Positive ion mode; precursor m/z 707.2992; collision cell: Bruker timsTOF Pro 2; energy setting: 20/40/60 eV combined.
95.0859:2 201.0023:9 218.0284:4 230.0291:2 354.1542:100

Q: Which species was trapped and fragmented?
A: [2M+H]+
Q: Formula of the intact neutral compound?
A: C18H24FNO3S
Q: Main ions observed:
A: 218.0284 C8H9FNO3S+
Q: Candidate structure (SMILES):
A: O=C(c1cc(S(C)(=O)=O)ccc1F)N1CCCC1C1CCCCC1
